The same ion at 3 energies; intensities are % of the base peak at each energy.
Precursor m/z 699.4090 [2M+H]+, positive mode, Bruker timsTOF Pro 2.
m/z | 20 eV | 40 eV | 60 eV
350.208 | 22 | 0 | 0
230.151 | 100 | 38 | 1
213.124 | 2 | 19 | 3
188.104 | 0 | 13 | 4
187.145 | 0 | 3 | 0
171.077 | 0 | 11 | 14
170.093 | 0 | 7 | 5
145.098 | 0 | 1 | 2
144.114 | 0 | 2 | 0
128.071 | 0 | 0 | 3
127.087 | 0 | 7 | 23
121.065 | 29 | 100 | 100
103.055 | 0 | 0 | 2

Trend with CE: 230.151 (C10H20N3O3+) dominant early, 121.065 (C8H9O+) dominant late.
{"fragments": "350.208 C18H28N3O4+, 230.151 C10H20N3O3+, 213.124 C10H17N2O3+, 188.104 C7H14N3O3+, 171.077 C7H11N2O3+, 127.087 C6H11N2O+, 121.065 C8H9O+", "formula": "C18H27N3O4", "smiles": "CC(C)OC(=O)N1CCC(NC(=O)NC2CCCc3occc32)CC1"}
